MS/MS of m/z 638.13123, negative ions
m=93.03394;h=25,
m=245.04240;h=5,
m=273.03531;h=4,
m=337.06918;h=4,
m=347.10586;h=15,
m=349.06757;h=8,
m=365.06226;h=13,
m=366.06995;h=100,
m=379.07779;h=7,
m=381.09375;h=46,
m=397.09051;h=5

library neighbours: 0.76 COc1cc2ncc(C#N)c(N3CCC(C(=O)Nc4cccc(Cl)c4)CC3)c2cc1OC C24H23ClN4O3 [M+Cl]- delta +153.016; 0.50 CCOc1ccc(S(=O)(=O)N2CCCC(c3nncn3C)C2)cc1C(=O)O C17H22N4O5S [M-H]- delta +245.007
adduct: [M+HCOO]-
formula: C34H27NO5S2
smiles: COc1ccc(C(=O)c2ccccc2-c2ccc3c(c2)S(=O)(=O)Cc2cc(C(=O)NCc4ccc(C)cc4)sc2-3)cc1
instrument: Orbitrap ID-X
collision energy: NCE 60
